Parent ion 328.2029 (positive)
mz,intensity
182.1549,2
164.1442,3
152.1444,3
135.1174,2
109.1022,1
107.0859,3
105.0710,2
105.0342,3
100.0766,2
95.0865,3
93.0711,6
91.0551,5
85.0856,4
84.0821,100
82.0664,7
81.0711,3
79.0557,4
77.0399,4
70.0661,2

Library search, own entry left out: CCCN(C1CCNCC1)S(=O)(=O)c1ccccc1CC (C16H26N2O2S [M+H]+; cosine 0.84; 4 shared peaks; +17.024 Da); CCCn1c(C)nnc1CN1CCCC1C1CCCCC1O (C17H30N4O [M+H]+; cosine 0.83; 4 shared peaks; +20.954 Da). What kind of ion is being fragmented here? [M+H]+. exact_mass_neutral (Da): 327.1947. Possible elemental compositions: C19H25N3O2 (+2.9 ppm), C11H30ClN7S (-4.8 ppm), C16H26F5N (-8.9 ppm); 27 CHNOPSFCl formulas within 10 ppm. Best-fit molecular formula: C19H25N3O2. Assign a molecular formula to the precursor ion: C19H26N3O2+. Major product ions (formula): 93.0711 C7H9+; 84.0821 C5H10N+; 82.0664 C5H8N+. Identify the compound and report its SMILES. OC1CCCCC1C1CCCN1Cc1nnc(-c2ccccc2)o1. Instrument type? Bruker timsTOF Pro 2. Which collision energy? 60 eV. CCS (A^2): 184.0.
